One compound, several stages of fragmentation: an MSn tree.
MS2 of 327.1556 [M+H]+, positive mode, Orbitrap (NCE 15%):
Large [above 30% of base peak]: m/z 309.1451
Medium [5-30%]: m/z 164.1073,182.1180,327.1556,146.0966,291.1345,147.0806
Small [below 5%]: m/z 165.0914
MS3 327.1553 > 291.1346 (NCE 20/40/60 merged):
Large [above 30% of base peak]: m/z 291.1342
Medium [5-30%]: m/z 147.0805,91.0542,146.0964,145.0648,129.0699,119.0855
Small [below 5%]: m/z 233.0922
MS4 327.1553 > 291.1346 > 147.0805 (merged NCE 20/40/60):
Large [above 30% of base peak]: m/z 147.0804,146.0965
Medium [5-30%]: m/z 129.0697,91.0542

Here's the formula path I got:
C15H23N2O6+ -(H4O2)-> C15H19N2O4+ -(C5H8N2O3)-> C10H11O+
Empirical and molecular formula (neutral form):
C15H22N2O6
Into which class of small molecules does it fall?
Amino acids, peptides, and analogues
Structure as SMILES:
CC(NC(=O)C(N)CC(O)C(=O)O)C(O)C12CC1CC=CC2=O
